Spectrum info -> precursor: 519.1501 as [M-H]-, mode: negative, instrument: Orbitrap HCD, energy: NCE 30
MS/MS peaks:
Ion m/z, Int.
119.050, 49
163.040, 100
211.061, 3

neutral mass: 520.1581
formula: C25H28O12
fragments: 163.040 C9H7O3-; 119.050 C8H7O-
class: Phenylpropanoids and polyketides > Tannins > Hydrolyzable tannins
smiles: COc1cc(C(=O)OCC2OC(Oc3ccccc3C=CC(=O)O)C(O)C(O)C2O)cc(OC)c1OC
